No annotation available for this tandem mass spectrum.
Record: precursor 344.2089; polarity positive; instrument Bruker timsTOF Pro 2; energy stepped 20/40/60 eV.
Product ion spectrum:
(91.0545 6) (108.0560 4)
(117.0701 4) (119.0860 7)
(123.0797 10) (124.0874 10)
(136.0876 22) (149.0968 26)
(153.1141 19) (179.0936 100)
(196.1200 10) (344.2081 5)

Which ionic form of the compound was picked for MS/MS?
[M+H]+
What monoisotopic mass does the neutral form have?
343.2008
What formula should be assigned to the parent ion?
C18H26N5O2+
Which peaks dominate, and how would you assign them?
179.0936 C8H11N4O+; 153.1141 C7H13N4+; 149.0968 C10H13O+; 136.0876 C7H10N3+; 124.0874 C6H10N3+
m/z 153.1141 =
C7H13N4+
Fragment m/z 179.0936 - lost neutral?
C10H15NO
Signature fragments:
91.0545 = benzyl/tropylium
Which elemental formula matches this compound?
C18H25N5O2
Total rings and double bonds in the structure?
9
Groups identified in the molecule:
methoxy; urea; benzene ring
Propose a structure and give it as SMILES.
COc1ccc(C)cc1C(C)NC(=O)NCCc1nnc2n1CCC2
Proposed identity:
1-[1-(2-methoxy-5-methylphenyl)ethyl]-3-(2-{5H,6H,7H-pyrrolo[2,1-c][1,2,4]triazol-3-yl}ethyl)urea
